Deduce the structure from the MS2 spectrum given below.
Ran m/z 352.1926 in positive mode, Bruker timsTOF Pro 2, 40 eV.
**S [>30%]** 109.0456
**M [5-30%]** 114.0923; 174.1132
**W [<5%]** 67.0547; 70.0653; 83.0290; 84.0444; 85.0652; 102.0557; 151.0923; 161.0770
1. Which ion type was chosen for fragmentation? [M+H]+
2. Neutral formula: C19H26FNO4
3. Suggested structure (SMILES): CC(CCc1ccccc1F)C(=O)N(CCC(=O)O)C1CCOCC1
